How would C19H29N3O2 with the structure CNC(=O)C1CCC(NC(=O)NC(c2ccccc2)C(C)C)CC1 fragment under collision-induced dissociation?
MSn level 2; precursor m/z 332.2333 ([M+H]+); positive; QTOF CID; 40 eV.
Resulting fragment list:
strong (>30%): 91.055 [C7H7+] 126.092 [C7H12NO+] 140.108 [C8H14NO+]
medium (5-30%): 81.071 [C6H9+] 83.086 [C6H11+] 105.070 133.065 133.102 [C10H13+] 134.069 157.134 [C8H17N2O+] 183.114 [C9H15N2O2+]
weak (<5%): 109.065 [C7H9O+] 188.072 189.075
